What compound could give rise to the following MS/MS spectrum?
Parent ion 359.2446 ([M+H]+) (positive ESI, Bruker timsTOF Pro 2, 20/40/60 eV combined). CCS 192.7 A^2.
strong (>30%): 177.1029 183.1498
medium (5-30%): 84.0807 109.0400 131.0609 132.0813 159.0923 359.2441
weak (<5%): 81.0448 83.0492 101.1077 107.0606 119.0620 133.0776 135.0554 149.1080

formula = C20H30N4O2
smiles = C1CN(C(=O)c2c[nH]nc2C2CCCCC2)CCC1NC(=O)C1CC1C
